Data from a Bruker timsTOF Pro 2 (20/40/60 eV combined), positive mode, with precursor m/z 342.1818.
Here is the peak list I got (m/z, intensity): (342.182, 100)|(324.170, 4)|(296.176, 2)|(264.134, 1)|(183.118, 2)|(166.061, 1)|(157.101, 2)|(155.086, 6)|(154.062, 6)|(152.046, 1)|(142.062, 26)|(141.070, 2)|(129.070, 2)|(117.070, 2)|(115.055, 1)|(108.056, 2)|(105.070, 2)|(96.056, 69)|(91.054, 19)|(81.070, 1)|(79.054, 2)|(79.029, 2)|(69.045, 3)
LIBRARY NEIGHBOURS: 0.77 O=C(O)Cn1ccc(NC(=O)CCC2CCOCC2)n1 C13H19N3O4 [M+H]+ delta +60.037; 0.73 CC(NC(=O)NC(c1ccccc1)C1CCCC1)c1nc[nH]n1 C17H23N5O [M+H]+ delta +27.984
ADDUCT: [M+H]+
FORMULA: C19H23N3O3
PRECURSOR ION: C19H24N3O3+
FRAGMENTS: 155.086 C12H11+, 154.062 C6H8N3O2+, 142.062 C5H8N3O2+, 96.056 C4H6N3+, 91.054 C7H7+
SMILES: O=C(O)Cn1ccc(NC(=O)CC2CCC(c3ccccc3)CC2)n1
